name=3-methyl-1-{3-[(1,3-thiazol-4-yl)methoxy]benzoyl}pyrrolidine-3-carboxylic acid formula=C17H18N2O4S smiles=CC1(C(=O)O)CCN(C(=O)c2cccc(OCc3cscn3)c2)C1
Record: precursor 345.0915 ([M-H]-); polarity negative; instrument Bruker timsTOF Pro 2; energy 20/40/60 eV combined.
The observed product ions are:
High, >30%: 148.0411 204.1034 248.0932 345.0917 | Mid, 5-30%: 92.0273 93.0356 136.0408 202.0879 | Low, <5%: 218.0820
CCS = 178.6
